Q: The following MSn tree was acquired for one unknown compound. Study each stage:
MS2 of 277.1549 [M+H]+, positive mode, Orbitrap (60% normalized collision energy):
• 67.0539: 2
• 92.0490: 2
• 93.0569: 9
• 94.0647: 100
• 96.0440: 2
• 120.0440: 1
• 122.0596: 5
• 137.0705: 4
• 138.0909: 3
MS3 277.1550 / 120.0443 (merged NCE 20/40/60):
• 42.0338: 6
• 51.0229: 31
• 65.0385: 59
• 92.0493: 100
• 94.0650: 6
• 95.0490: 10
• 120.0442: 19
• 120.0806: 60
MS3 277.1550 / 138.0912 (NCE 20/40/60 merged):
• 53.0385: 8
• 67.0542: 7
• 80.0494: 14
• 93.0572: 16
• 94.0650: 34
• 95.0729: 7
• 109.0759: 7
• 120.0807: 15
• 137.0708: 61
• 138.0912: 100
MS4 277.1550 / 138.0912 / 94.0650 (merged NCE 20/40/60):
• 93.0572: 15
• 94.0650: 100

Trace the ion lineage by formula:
C15H21N2O3+, minus C8H15NO2 gives C7H6NO+
C15H21N2O3+, minus C7H9NO2 gives C8H12NO+, minus C2H4O gives C6H8N+
Formula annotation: C15H20N2O3. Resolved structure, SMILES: Cc1cc(C(=O)N2CCC(CCC(=O)O)CC2)ccn1.
